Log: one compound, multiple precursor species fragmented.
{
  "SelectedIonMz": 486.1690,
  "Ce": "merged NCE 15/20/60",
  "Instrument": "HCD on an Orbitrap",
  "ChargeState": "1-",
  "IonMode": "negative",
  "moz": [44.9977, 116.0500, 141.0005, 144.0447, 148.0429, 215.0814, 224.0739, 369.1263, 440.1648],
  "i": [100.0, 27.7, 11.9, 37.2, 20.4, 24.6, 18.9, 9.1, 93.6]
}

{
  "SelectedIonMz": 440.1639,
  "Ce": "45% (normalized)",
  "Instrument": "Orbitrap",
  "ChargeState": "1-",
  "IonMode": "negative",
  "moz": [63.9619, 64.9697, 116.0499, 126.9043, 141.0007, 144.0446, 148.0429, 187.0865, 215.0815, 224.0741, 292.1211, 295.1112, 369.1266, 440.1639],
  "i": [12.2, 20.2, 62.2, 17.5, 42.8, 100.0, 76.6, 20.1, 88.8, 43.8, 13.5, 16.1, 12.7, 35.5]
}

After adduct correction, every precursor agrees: 441.1708 from 486.1690 as [M+HCOO]-; 441.1712 from 440.1639 as [M-H]-.
1. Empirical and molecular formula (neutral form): C23H27N3O4S
2. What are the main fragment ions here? from the [M+HCOO]- precursor, 440.1648 C23H26N3O4S-, 224.0739 C11H14NO2S-, 215.0814 C12H11N2O2-, 148.0429 C5H10NO2S-, 116.0500 C8H6N-
3. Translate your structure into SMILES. CCNC(=O)C1Cc2ccccc2N1C(=O)c1ccc(S(=O)(=O)N2CCCCC2)cc1
